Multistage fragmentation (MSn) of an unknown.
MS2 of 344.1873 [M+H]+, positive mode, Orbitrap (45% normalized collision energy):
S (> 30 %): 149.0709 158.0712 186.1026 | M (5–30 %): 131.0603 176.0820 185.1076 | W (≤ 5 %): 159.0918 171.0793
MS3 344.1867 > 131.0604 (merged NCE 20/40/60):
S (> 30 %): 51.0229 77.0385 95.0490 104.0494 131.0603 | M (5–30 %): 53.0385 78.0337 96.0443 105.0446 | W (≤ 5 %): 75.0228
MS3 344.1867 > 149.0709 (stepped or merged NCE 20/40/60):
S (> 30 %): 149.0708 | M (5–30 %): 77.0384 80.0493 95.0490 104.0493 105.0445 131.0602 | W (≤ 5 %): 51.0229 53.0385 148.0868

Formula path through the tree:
C21H22N5+ -(C13H15N3)-> C8H7N2+
{"formula": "C21H21N5", "smiles": "Cc1cc(C)c(C#N)c(N2CC(n3c(C4CC4)nc4ccccc43)C2)n1"}
